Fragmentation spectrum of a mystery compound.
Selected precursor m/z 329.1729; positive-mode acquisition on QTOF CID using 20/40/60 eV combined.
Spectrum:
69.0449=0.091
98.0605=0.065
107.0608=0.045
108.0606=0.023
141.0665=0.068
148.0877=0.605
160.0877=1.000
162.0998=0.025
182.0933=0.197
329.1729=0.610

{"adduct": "[M+H]+", "formula": "C16H20N6O2", "smiles": "Cc1cc(C)n2c(CN3CCOCC3c3nc(C)no3)cnc2n1"}
